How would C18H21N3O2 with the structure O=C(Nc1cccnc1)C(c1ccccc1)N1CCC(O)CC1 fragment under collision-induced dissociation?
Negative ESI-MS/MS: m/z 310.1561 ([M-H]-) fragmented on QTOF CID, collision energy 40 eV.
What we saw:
93.0469 100
209.0714 94
310.1542 10
77.0401 10
69.0350 9
190.1232 8
118.0668 5
102.0355 4
132.0812 4
119.0234 4
91.0533 3
Collision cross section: 180.1
